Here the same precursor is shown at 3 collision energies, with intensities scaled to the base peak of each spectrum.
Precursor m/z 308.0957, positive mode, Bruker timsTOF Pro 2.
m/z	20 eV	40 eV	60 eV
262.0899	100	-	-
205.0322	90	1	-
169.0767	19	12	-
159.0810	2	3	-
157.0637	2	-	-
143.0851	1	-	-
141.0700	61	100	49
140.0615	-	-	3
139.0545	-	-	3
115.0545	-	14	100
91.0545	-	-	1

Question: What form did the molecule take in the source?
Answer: [M+H]+
Question: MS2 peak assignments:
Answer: 262.0899 C14H16NO2S+, 205.0322 C11H9O2S+, 141.0700 C11H9+
Question: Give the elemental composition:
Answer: C15H17NO4S
Question: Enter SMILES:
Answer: Cc1ccc2cc(S(=O)(=O)N(C)C(C)C(=O)O)ccc2c1
Question: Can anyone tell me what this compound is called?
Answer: 2-(N-methyl-6-methylnaphthalene-2-sulfonamido)propanoic acid
